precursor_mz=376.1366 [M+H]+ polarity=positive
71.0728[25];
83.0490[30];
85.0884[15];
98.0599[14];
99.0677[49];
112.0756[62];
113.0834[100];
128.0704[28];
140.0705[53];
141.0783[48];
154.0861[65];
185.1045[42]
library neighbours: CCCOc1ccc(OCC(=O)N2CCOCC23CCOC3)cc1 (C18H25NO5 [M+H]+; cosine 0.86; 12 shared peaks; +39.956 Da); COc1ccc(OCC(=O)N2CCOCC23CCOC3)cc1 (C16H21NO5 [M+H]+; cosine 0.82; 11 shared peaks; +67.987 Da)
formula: C17H20F3NO5
smiles: O=C(COc1ccccc1OCC(F)(F)F)N1CCOCC12CCOC2
name: 1-{2,9-dioxa-6-azaspiro[4.5]decan-6-yl}-2-[2-(2,2,2-trifluoroethoxy)phenoxy]ethan-1-one
instrument: Orbitrap ID-X
collision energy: 45% (normalized)
